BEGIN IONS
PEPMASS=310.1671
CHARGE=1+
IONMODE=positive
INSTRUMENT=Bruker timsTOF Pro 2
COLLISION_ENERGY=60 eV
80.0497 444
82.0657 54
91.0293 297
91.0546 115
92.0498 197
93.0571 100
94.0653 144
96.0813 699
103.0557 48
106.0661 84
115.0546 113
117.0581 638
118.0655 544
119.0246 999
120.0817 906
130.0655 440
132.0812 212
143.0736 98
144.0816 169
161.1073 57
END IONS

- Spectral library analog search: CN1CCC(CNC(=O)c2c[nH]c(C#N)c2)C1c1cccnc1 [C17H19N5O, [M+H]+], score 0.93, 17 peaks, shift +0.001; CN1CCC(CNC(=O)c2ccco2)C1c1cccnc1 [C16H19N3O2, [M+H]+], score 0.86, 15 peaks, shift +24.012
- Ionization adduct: [M+H]+
- Anyone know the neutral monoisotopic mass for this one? 309.1590
- Possible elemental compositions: C17H19N5O (+2.8 ppm), C16H24ClN3O (-3.1 ppm), C17H27NS2 (+4.3 ppm), C9H23N7O3S (+4.9 ppm), C14H23N5OS (-8.1 ppm); 21 CHNOPSFCl formulas within 10 ppm
- So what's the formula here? C17H19N5O
- Top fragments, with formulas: 120.0817 C8H10N+, 119.0246 C6H3N2O+, 118.0655 C8H8N+, 117.0581 C8H7N+, 96.0813 C6H10N+
- Give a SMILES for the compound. CN1CCC(CNC(=O)c2cc(C#N)c[nH]2)C1c1cccnc1
- Compound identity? 4-cyano-N-{[(2R,3S)-1-methyl-2-(pyridin-3-yl)pyrrolidin-3-yl]methyl}-1H-pyrrole-2-carboxamide
